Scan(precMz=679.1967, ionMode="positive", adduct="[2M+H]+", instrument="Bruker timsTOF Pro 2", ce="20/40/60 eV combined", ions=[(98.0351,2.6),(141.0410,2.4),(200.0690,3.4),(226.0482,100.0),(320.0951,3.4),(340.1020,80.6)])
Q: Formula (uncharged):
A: C14H12F3N5O2
Q: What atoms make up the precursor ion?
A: C28H25F6N10O4+
Q: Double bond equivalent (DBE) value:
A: 10
Q: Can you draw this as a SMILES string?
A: Cn1c(C(=O)NCc2n[nH]c(=O)[nH]2)cc2cc(C(F)(F)F)ccc21
